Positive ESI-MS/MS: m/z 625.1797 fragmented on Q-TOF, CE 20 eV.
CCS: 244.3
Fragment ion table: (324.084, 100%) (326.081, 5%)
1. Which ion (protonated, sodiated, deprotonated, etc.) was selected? [2M+Na]+
2. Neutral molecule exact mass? 301.0948
3. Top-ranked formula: C14H17F2NO2S
4. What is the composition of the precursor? C28H34F4N2NaO4S2+
5. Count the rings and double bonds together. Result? 6
